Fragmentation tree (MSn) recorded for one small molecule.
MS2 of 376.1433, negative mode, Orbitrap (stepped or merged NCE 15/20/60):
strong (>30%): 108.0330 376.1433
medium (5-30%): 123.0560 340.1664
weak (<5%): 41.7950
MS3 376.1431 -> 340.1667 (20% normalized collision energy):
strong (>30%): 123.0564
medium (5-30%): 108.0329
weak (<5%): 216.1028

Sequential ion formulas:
C19H23ClN3O3- -(ClH)-> C19H22N3O3-
Q: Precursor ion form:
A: [M+Cl]-
Q: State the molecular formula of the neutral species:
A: C19H23N3O3
Q: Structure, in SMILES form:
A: N(C(=O)Nc1ccc(OC)nc1)C(CC1CCOC1)c1ccccc1
